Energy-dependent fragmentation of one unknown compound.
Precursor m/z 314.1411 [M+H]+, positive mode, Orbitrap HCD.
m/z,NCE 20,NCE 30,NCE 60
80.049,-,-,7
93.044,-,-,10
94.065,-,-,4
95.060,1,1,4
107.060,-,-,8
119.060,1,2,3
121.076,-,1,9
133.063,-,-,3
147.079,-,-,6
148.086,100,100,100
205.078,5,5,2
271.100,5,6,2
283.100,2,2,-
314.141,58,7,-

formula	C16H16FN5O
smiles	c1cc(F)cc2oc(N(C)C3CN(c4ccc(C)nn4)C3)nc12
name	6-fluoro-N-methyl-N-[1-(6-methylpyridazin-3-yl)azetidin-3-yl]-1,3-benzoxazol-2-amine
